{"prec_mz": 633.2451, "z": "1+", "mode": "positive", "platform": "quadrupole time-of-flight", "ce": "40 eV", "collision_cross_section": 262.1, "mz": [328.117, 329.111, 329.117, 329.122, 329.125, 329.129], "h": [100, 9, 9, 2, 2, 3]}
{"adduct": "[2M+Na]+", "formula": "C17H15N5O", "fragments": "328.117 C17H15N5NaO+"}
